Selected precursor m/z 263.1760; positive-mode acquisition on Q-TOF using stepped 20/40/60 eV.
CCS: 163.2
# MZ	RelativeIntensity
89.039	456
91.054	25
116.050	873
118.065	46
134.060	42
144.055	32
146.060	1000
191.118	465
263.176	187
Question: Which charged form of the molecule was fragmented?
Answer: [M+H]+
Question: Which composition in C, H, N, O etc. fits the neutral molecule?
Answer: C15H22N2O2
Question: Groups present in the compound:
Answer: alcohol, methoxy, tertiary amine, nitrile, benzene ring
Question: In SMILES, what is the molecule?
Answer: CCN(Cc1ccc(C#N)cc1OC)C(C)(C)CO
